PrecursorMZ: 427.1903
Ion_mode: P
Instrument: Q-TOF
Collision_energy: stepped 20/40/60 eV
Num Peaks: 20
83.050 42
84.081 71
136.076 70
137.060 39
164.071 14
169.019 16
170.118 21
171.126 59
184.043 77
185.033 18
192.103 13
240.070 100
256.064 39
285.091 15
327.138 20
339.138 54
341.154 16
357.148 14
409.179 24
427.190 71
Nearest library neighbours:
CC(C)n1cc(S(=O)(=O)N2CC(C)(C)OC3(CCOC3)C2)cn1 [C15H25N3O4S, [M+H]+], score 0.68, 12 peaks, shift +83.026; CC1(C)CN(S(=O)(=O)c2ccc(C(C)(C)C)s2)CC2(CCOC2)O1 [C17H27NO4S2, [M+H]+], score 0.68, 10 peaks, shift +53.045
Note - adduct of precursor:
[M+H]+
Which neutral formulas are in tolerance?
C20H30N2O6S (+1.3 ppm), C13H24F6N6O3 (+3.8 ppm), C18H24F6N4O (-5.6 ppm), C13H31ClN10S2 (-7.7 ppm); 150 CHNOPSFCl formulas within 10 ppm
Elemental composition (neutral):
C20H30N2O6S
Functional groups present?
amide; methoxy; sulfonamide; benzene ring; morpholine
Propose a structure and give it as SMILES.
CCC(=O)NCc1cc(S(=O)(=O)N2CC(C)(C)OC3(CCOC3)C2)ccc1OC
